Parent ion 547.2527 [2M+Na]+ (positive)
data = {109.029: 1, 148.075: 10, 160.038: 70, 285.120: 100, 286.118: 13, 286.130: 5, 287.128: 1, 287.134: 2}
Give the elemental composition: C14H18N2O3. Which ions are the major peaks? 285.120 C14H18N2NaO3+, 160.038 C7H7NNaO2+. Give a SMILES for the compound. Cc1cccc(C(=O)N(CC(C)C(=O)O)C2CC2)n1. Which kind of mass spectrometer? Bruker timsTOF Pro 2. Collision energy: 40 eV. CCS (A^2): 220.1.
